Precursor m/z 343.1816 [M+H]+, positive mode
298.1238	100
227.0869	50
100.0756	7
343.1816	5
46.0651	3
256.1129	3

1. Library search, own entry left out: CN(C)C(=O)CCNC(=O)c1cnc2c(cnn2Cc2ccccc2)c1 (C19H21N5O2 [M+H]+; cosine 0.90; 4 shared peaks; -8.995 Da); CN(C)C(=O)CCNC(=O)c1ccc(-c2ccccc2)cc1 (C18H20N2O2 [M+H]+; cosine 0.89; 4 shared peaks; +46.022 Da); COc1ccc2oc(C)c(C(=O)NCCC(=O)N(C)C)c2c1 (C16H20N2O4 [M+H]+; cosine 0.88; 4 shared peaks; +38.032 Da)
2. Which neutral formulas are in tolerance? C20H23FN2O2 (-0.1 ppm), C11H25F2N6O2P (-0.4 ppm), C21H27O2P (-1.6 ppm); 23 CHNOPSFCl formulas within 5 ppm
3. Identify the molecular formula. C20H23FN2O2
4. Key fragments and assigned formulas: 298.1238 C18H17FNO2+; 227.0869 C15H12FO+; 100.0756 C5H10NO+
5. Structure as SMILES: Cc1ccc(-c2ccc(C(=O)NCCC(=O)N(C)C)c(F)c2)cc1C
6. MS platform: Orbitrap ID-X
7. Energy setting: NCE 20%
